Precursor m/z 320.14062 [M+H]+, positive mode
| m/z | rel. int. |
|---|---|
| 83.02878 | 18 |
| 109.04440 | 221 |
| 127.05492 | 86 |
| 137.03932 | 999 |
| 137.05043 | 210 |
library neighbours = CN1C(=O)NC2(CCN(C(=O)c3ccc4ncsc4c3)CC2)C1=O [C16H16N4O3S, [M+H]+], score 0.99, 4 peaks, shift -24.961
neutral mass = 319.1332
formula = C16H18FN3O3
precursor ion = C16H19FN3O3+
diagnostic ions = 109.04440 = fluorobenzyl
groups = amide; imide; urea; benzene ring; piperidine; aryl fluoride
smiles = N1(C2CCN(C(=O)c3ccc(C)c(F)c3)CC2)C(=O)CNC1=O
instrument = Orbitrap ID-X
collision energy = 60% (normalized)
